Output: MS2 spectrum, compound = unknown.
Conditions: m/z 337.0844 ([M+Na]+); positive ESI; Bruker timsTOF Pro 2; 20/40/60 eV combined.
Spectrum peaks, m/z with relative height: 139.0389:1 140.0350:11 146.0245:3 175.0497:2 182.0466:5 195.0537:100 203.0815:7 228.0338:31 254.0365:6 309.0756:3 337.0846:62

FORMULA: C14H14N6OS
SMILES: N#Cc1ccccc1NC(=O)CCSc1nnnn1C1CC1
